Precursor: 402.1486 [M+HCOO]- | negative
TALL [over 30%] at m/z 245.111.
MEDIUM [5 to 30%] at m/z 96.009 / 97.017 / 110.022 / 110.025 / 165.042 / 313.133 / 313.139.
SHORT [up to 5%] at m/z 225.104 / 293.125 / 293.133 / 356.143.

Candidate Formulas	C9H21F2N9O2S (-0.8 ppm), C16H21F2N3O4 (+1.1 ppm), C14H23F4N3OS (+1.7 ppm), C15H26ClF2NO4 (-4.0 ppm), C15H23N3O7 (-9.0 ppm); 67 CHNOPSFCl formulas within 10 ppm
Formula	C16H21F2N3O4
Fragments	245.111 C11H15F2N2O2-; 110.025 C5H4NO2-; 97.017 C4H3NO2-
Groups	amide, alcohol, tertiary amine, furan
Smiles	C1C(CN2CC(O)(CNC(=O)c3ccc(C(N)=O)o3)C2)CCC1(F)F
Name	N2-({1-[(3,3-difluorocyclopentyl)methyl]-3-hydroxyazetidin-3-yl}methyl)furan-2,5-dicarboxamide
Instrument	Bruker timsTOF Pro 2
Collision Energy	40 eV
Ccs	196.2
